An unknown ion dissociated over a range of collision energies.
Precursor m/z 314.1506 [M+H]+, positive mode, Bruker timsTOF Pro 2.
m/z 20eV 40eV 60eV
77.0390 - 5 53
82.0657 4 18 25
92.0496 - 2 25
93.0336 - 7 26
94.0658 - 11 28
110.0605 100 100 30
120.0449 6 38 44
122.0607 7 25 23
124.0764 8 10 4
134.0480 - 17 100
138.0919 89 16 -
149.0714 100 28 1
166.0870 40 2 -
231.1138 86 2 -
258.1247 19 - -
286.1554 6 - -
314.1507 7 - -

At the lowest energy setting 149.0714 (C8H9N2O+) is the base peak; at the highest, 134.0480 (C7H6N2O+) is.
FRAGMENTS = 258.1247 C14H16N3O2+, 149.0714 C8H9N2O+, 138.0919 C8H12NO+, 134.0480 C7H6N2O+, 124.0764 C7H10NO+, 122.0607 C7H8NO+, 120.0449 C7H6NO+, 110.0605 C6H8NO+
FORMULA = C17H19N3O3
SMILES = CCc1noc(CC)c1Cc1nc(-c2ccccc2OC)no1
